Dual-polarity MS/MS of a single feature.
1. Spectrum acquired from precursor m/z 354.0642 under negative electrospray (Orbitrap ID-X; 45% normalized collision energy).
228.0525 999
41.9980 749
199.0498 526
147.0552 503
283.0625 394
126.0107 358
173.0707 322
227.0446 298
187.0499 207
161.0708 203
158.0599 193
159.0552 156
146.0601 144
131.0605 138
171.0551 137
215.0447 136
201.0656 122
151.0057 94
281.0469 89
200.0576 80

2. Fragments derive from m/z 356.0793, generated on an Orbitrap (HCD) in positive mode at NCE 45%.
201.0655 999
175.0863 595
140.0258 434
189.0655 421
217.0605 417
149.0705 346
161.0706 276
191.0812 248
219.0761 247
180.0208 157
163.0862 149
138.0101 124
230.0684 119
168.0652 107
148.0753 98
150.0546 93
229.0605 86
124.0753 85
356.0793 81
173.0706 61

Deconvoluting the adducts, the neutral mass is 355.0715 from 354.0642 as [M-H]-; 355.0720 from 356.0793 as [M+H]+.
formula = C18H14ClN3O3
fragments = from the [M-H]- precursor, 283.0625 C16H12ClN2O-, 199.0498 C11H7N2O2-, 147.0552 C8H7N2O-, 126.0107 C6H5ClN-, 41.9980 CNO-
smiles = Cc1cc(C)c2c3c(oc2n1)C(=O)N(c1cccc(Cl)c1)CC(=O)N3
